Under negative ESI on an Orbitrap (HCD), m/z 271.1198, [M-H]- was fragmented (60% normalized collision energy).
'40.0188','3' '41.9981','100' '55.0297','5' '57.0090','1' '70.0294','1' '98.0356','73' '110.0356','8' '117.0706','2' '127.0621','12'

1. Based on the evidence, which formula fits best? C14H16N4O2
2. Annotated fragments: 127.0621 C4H7N4O-, 98.0356 C3H4N3O-, 41.9981 CNO-
3. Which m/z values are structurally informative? 41.9981 = cyanate
4. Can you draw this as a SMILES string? O=C(NCCc1n[nH]c(=O)[nH]1)C1CC1c1ccccc1
